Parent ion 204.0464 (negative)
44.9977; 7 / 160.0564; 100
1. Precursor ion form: [M-H]-
2. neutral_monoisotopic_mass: 205.0539
3. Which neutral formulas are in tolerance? C11H8FNO2 (-1.1 ppm), C6H9ClFN5 (+3.0 ppm), C14H7NO (+4.5 ppm)
4. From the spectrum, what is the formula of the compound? C11H8FNO2
5. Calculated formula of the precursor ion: C11H7FNO2-
6. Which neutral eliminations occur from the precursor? CO2 (carbon dioxide) to 160.0564
7. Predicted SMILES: Cc1cc(F)c2ncc(C(=O)O)cc2c1
8. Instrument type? Orbitrap ID-X
9. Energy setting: NCE 60%
